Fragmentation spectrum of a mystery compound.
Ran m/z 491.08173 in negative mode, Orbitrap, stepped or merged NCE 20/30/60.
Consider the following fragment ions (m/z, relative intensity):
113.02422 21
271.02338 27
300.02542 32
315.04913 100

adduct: [M-H]-
precursor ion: C22H19O13-
fragments: 315.04913 C16H11O7-; 300.02542 C15H8O7-; 271.02338 C14H7O6-; 113.02422 C5H5O3-
neutral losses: C6H8O6 (an anhydro-hexuronic acid) to 315.04913
diagnostic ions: 113.02422 = hexuronic-acid or hexose ring fragment
formula: C22H20O13
rdbe: 13
class: Flavonoid glycosides
smiles: Oc1ccc(-c2oc3cc(O)cc(O)c3c(=O)c2OC2OC(C(=O)O)C(O)C(O)C2O)cc1OC
name: Isorhamnetin 3-glucuronide
